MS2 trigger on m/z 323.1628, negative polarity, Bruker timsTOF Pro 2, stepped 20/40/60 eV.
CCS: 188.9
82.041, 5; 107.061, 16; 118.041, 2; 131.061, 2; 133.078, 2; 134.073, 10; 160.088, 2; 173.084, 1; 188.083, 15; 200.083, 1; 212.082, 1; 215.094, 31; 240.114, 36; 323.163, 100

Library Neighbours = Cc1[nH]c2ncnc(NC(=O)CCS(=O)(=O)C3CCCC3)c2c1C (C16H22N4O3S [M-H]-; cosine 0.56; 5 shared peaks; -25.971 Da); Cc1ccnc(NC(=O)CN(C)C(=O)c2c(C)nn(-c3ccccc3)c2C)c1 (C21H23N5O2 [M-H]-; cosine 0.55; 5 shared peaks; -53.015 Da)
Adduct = [M-H]-
Formula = C17H20N6O
Fragments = 240.114 C14H14N3O-; 188.083 C10H10N3O-; 134.073 C7H8N3-; 107.061 C6H7N2-; 82.041 C3H4N3-
Smiles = Cc1ccc2nc(CN3CCCCC3c3nnc[nH]3)cc(=O)n2c1
